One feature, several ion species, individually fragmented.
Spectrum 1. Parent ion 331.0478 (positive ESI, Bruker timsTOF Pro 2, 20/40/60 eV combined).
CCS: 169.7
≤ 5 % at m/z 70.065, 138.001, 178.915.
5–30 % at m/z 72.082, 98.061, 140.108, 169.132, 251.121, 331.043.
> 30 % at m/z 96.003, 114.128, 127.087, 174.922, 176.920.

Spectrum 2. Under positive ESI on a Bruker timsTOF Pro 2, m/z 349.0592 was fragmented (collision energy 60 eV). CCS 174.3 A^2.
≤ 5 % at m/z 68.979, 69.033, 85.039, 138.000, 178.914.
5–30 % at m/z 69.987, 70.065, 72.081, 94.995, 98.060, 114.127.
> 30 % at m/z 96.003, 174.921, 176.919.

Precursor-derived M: 348.0511 from 331.0478 as [M+H-H2O]+; 348.0519 from 349.0592 as [M+H]+.
formula	C13H21BrN2O2S
fragments	from the [M+H]+ precursor, 174.921 C5H4BrS+; 98.060 C5H8NO+; 96.003 C5H4S+; 94.995 C5H3S+; 72.081 C4H10N+
name	1-[(5-bromothiophen-2-yl)methyl]-3-(2-hydroxy-2-methylpropyl)-3-(propan-2-yl)urea
smiles	CC(C)N(CC(C)(C)O)C(=O)NCc1ccc(Br)s1
